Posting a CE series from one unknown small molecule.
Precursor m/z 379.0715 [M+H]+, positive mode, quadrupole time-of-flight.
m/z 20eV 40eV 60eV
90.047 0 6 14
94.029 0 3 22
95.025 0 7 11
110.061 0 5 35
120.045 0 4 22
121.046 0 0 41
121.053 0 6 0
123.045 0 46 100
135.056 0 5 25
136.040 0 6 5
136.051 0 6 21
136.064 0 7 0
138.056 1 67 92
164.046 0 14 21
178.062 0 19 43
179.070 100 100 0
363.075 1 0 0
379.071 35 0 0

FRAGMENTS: 178.062 C8H8N3O2+, 164.046 C7H6N3O2+, 138.056 C7H8NO2+, 136.051 C6H6N3O+, 135.056 C7H7N2O+, 120.045 C7H6NO+, 110.061 C6H8NO+, 94.029 C5H4NO+
FORMULA: C15H14N4O6S
SMILES: Cc1cc(-c2nnc(NS(=O)(=O)c3ccc([N+](=O)[O-])cc3C)o2)c(C)o1
